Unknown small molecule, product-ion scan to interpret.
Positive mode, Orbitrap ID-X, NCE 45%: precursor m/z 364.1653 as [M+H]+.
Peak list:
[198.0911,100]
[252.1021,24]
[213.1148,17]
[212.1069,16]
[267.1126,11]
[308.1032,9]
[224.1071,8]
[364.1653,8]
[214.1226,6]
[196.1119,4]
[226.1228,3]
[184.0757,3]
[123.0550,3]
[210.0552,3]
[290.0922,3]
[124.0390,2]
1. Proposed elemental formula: C21H21N3O3
2. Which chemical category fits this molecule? Piperazinoazepines
3. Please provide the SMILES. CC1(C)C=CN2C(=O)C3=CCCN3C(=O)C2CC12Nc1ccccc1C2=O
4. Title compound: Austamide
5. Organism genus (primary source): Aspergillus
